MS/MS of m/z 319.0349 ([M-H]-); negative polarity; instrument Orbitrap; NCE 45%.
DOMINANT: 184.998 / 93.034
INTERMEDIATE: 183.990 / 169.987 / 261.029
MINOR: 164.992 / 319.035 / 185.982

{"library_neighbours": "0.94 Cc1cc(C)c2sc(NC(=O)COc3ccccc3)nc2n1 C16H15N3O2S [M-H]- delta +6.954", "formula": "C15H10F2N2O2S", "smiles": "O=C(COc1ccccc1)Nc1nc2c(F)cc(F)cc2s1"}
